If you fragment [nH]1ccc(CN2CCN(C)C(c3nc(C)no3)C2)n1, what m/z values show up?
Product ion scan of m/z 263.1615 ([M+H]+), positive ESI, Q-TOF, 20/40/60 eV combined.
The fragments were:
| m/z | intensité |
| :--- | :--- |
| 83.061 | 13 |
| 97.077 | 10 |
| 98.085 | 100 |
| 164.107 | 3 |
| 179.130 | 96 |
| 263.162 | 3 |
